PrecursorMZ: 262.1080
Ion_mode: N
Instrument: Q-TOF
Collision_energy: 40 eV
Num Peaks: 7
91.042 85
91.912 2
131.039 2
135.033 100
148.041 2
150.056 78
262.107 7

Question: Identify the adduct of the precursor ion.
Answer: [M-H]-
Question: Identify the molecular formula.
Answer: C14H17NO4
Question: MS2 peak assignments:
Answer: 150.056 C8H8NO2-; 135.033 C7H5NO2-
Question: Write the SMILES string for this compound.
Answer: C1COCCC1C(=O)Nc1cccc(C(=O)OC)c1
Question: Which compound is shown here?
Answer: methyl 3-(oxane-4-amido)benzoate
